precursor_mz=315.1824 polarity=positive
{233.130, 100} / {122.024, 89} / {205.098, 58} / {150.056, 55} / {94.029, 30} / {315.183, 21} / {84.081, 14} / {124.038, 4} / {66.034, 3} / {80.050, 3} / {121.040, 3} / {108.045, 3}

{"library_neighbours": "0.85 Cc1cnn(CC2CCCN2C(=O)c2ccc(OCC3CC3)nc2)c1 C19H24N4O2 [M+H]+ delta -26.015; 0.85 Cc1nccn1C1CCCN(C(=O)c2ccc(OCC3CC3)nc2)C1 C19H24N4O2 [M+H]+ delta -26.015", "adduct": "[M+H]+", "formula": "C17H22N4O2", "precursor_ion": "C17H23N4O2+", "smiles": "CCOc1ncccc1C(=O)N1CCCC1Cn1cc(C)cn1", "instrument": "Bruker timsTOF Pro 2", "collision_energy": "20/40/60 eV combined", "ccs": "174.2"}
